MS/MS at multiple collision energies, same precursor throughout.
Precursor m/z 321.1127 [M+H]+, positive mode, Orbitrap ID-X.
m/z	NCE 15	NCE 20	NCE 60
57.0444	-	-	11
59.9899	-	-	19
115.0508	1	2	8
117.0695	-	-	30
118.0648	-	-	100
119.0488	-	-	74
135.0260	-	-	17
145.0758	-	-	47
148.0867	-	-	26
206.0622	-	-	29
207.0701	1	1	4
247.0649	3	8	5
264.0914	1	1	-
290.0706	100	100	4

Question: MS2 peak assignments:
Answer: 290.0706 C12H12N5O2S+, 59.9899 CH2NS+, 57.0444 C2H5N2+
Question: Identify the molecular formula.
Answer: C13H16N6O2S
Question: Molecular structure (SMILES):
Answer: CNC(=O)NC(=O)CSc1nnc(-c2ccc(C)cc2)n1N
